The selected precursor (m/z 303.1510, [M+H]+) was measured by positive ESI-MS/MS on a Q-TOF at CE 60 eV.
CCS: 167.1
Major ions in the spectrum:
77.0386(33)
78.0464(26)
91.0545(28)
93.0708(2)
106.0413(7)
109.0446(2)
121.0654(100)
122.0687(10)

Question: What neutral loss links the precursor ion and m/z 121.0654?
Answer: C9H11FN2O
Question: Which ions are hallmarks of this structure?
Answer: 121.0654 = methoxybenzyl; 109.0446 = fluorobenzyl; 91.0545 = benzyl/tropylium; 77.0386 = phenyl
Question: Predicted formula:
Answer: C17H19FN2O2
Question: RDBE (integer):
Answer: 9
Question: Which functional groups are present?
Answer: methoxy, urea, benzene ring, aryl fluoride
Question: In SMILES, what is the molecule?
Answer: COc1ccc(CN(C)C(=O)NCc2ccccc2F)cc1
Question: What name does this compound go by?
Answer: 1-[(2-fluorophenyl)methyl]-3-[(4-methoxyphenyl)methyl]-3-methylurea
